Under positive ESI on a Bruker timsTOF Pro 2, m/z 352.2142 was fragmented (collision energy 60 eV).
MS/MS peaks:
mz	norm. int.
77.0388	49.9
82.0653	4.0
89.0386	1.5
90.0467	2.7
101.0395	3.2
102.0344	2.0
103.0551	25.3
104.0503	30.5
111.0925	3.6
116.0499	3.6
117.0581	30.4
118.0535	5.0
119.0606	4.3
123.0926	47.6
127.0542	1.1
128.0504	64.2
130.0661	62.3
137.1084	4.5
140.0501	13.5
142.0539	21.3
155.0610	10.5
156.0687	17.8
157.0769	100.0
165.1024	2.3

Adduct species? [M+H]+. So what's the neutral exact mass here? 351.2059. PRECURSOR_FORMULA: C20H26N5O+. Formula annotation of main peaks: 157.0769 C10H9N2+; 156.0687 C10H8N2+; 142.0539 C9H6N2+; 140.0501 C10H6N+; 128.0504 C9H6N+; 123.0926 C7H11N2+; 104.0503 C7H6N+; 77.0388 C6H5+. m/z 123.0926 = C7H11N2+. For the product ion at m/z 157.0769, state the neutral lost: C10H17N3O. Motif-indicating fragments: 77.0388 = phenyl. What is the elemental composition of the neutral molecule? C20H25N5O. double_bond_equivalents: 11. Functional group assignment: amide; benzene ring; pyrazole. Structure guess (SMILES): Cc1nn(C)c(C)c1CCC(=O)N(C)Cc1cnn(-c2ccccc2)c1.
